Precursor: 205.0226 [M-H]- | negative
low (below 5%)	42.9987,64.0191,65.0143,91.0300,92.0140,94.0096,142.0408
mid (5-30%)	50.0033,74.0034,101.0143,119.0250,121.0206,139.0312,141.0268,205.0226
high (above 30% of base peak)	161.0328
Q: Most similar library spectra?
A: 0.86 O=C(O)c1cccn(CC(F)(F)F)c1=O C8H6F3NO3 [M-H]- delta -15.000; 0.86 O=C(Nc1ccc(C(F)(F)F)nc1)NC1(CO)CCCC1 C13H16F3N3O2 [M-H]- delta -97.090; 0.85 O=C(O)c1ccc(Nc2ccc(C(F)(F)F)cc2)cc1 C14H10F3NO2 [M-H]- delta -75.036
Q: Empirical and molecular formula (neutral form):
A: C7H5F3N2O2
Q: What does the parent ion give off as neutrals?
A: CO2 (carbon dioxide) to 161.0328
Q: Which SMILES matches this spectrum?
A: Nc1ccc(C(F)(F)F)nc1C(=O)O
Q: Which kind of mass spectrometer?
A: Orbitrap ID-X, MSn scans merged into one pseudo-MS2
Q: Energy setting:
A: NCE 20/30/40/60 merged
